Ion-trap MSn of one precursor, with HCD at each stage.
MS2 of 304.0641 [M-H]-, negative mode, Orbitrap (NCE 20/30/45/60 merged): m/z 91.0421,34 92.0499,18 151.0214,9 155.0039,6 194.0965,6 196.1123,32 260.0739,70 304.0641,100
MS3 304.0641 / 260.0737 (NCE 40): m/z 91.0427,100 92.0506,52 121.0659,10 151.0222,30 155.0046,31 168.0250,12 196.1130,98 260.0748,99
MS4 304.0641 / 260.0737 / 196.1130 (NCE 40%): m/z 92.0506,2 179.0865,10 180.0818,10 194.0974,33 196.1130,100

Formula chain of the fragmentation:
C15H14NO4S-, minus CO2 gives C14H14NO2S-
{"formula": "C15H15NO4S", "smiles": "c1(C)ccc(C)c(S(=O)(=O)Nc2ccccc2C(=O)O)c1"}
